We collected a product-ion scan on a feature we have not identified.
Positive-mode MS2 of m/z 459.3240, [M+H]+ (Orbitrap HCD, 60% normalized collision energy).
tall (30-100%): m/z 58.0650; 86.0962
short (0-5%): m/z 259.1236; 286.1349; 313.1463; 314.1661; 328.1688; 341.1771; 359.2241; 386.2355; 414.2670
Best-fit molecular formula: C28H38N6. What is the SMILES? CN(C)CCCNc1cc(C)nc2c1ccc1c2ccc2c(NCCCN(C)C)cc(C)nc21.
